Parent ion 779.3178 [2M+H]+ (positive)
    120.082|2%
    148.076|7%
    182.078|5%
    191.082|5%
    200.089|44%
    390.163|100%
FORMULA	C20H21F2N3O3
PRECURSOR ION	C40H43F4N6O6+
RDBE	11
SMILES	CNC(=O)c1ccc(CNC(=O)N2CCOC(c3ccc(F)c(F)c3)C2)cc1
INSTRUMENT	Bruker timsTOF Pro 2
COLLISION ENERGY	20/40/60 eV combined
CCS	260.2
